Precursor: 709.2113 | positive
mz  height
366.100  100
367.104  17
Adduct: [2M+Na]+
Formula: C16H17N5O2S
Instrument: Bruker timsTOF Pro 2
Collision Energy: 20 eV
Ccs: 253.4
